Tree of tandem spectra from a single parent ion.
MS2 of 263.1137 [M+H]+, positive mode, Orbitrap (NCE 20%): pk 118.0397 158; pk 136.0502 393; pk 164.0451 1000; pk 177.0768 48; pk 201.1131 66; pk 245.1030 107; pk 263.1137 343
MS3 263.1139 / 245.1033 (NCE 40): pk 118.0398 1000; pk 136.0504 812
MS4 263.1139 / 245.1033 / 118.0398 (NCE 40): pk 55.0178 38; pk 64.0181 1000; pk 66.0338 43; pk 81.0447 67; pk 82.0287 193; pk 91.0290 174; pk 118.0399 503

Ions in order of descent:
C12H15N4O3+, minus H2O gives C12H13N4O2+, minus C6H9NO2 gives C6H4N3+
Q: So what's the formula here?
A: C12H14N4O3
Q: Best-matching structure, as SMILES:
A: CN(CCCC(=O)O)C(=O)c1ncnc2[nH]ccc12
